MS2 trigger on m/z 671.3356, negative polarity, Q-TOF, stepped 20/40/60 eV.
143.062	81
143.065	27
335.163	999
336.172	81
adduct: [2M-H]-
formula: C18H20N6O
fragments: 335.163 C18H19N6O-; 143.062 C9H7N2-
smiles: O=C(NCc1nnc2n1CCCCC2)c1cc(-c2ccccc2)[nH]n1
